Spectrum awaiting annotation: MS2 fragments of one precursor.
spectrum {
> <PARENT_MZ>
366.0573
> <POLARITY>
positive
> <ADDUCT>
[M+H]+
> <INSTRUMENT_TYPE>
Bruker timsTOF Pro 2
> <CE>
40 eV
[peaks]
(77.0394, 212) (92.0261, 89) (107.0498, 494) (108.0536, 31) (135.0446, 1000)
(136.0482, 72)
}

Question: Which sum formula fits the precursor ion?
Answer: C17H17ClNO4S+
Question: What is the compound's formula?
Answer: C17H16ClNO4S
Question: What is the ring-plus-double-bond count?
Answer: 10
Question: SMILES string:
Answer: COc1cccc(C(=O)N(C)C2CS(=O)(=O)c3ccc(Cl)cc32)c1
